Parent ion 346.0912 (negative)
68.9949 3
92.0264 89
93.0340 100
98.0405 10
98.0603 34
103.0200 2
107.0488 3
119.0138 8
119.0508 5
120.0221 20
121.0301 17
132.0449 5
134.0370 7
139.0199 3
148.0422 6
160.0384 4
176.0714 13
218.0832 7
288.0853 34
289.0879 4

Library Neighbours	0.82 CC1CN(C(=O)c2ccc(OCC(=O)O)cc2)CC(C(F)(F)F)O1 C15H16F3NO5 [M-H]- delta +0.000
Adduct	[M-H]-
Formula	C15H16F3NO5
Precursor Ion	C15H15F3NO5-
Fragments	288.0853 C13H13F3NO3-, 93.0340 C6H5O-, 92.0264 C6H4O-
Smiles	CC1(C(F)(F)F)CN(C(=O)c2ccc(OCC(=O)O)cc2)CCO1
Instrument	Bruker timsTOF Pro 2
Collision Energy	60 eV
Ccs	183.8
